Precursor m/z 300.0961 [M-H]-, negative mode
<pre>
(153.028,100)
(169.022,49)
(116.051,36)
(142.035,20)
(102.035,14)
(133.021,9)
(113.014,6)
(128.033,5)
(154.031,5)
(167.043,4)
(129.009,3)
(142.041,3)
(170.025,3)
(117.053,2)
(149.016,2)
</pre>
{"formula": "C16H13F2N3O", "smiles": "CC(=O)Nc1cc(F)c(F)cc1NCc1ccccc1C#N", "instrument": "Bruker timsTOF Pro 2", "collision_energy": "60 eV", "ccs": "166.1"}
